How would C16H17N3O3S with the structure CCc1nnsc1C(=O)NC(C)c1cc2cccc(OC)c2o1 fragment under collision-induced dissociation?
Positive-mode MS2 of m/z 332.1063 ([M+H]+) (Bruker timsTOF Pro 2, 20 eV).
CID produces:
Product m/z | Intensity (%) | Annotation
115.0333 | 14 | C4H7N2S+
158.0395 | 75 | C5H8N3OS+
175.0764 | 100 | C11H11O2+
232.0976 | 5 | 
233.0635 | 2 | 
261.0591 | 3 | 
332.1079 | 36 | C16H18N3O3S+
Ion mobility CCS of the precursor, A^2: 176.2
